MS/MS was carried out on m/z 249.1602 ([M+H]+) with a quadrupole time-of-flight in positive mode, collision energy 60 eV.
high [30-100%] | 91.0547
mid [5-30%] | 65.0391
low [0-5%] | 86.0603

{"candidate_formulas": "C7H20N8S (-1.0 ppm), C14H20N2O2 (+1.8 ppm), C12H25O3P (-4.9 ppm), C13H25ClO2 (-5.6 ppm); 7 CHNOPSFCl formulas within 10 ppm", "formula": "C14H20N2O2", "rdbe": "6", "smiles": "CC(CN1CCOC(C(N)=O)C1)c1ccccc1"}
